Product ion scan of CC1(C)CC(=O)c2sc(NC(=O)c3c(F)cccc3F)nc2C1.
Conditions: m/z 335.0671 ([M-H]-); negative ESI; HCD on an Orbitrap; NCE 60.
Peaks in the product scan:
+++ (above 30% of base peak): 93.014 [C6H2F-],113.020 [C6H3F2-] | ++ (5-30%): 57.975,191.008 [C9H4FN2S-],299.030 [C15H8FN2O2S-] | + (below 5%): 151.997,239.062,273.050 [C14H10FN2OS-]
